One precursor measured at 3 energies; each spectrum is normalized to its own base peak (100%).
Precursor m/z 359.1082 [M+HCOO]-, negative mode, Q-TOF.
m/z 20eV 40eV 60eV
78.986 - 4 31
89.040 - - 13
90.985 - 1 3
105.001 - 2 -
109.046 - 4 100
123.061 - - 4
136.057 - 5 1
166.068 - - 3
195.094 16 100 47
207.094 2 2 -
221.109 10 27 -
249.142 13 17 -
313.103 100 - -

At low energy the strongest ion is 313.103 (C14H18FN2O3S-), but at high energy 109.046 (C7H6F-) outgrows it.
Q: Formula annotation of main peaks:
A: 313.103 C14H18FN2O3S-; 249.142 C14H18FN2O-; 221.109 C12H14FN2O-; 195.094 C10H12FN2O-; 109.046 C7H6F-; 89.040 C7H5-; 78.986 CH3O2S-
Q: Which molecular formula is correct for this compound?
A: C14H19FN2O3S
Q: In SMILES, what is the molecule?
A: Cc1ccc(CNC(=O)CN2CCS(=O)(=O)CC2)cc1F
